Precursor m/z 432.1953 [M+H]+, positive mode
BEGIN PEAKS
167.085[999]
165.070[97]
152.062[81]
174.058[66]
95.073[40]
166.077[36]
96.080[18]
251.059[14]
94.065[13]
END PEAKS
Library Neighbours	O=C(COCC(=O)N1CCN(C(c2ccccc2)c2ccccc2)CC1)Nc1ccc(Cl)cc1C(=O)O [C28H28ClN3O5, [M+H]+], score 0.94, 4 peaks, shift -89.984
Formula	C22H29N3O4S
Precursor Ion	C22H30N3O4S+
Fragments	174.058 C7H12NO2S+, 167.085 C13H11+, 165.070 C13H9+
Smiles	COC1(CNC(=O)NC(c2ccccc2)c2ccccc2)CCN(S(C)(=O)=O)CC1
Instrument	Orbitrap ID-X
Collision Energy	60% (normalized)
